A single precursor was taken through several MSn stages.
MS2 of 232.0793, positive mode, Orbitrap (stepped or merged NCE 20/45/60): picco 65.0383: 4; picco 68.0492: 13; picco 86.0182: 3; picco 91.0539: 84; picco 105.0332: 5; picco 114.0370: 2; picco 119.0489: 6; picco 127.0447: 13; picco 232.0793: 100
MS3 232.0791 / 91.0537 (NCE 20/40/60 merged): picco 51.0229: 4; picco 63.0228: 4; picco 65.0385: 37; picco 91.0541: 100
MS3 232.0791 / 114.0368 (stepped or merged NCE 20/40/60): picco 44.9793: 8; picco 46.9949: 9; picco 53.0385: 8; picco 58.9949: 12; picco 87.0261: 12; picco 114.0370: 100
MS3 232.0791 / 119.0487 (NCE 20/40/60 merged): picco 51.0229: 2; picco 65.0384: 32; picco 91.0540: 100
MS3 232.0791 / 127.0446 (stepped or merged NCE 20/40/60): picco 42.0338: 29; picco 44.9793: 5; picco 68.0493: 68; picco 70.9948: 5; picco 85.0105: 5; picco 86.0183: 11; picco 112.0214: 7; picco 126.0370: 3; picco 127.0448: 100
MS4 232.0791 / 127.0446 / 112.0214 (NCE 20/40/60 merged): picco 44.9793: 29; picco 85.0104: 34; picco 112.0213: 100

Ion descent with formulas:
C13H14NOS+, minus C6H7NOS gives C7H7+
C13H14NOS+, minus C8H6O gives C5H8NS+
C13H14NOS+, minus C5H7NS gives C8H7O+
C13H14NOS+, minus C7H5O gives C6H9NS+, minus CH3 gives C5H6NS+
Which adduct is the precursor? [M]+. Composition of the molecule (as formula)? C13H14NOS+. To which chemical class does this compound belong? Organooxygen compounds / Carbonyl compounds. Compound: Alagebrium. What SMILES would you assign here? Cc1sc[n+](CC(=O)c2ccccc2)c1C.
